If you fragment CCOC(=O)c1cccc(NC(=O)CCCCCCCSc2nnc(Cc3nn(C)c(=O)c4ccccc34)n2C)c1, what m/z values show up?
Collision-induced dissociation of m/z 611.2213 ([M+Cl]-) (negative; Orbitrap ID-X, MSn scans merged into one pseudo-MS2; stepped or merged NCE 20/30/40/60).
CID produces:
> 30 %: 286.076, 575.242
5–30 %: 57.975, 254.104, 284.060, 285.068, 611.219
≤ 5 %: 270.044
